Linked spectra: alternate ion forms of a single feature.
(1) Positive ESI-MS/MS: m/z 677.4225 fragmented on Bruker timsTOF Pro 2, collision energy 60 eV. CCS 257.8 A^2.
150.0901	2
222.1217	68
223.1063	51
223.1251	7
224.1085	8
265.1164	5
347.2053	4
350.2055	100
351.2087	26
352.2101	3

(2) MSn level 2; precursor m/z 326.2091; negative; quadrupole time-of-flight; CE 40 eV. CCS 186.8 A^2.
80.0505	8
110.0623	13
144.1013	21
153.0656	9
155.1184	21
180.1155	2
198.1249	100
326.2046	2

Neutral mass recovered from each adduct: 327.2166 from 677.4225 as [2M+Na]+; 327.2164 from 326.2091 as [M-H]-.
Q: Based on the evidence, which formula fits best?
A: C16H29N3O4
Q: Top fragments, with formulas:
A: from the [2M+Na]+ precursor, 350.2055 C16H29N3NaO4+, 222.1217 C9H17N3NaO2+
Q: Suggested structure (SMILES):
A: CCC(CC)(CC(=O)O)NC(=O)C1CCN(C(=O)N(C)C)CC1
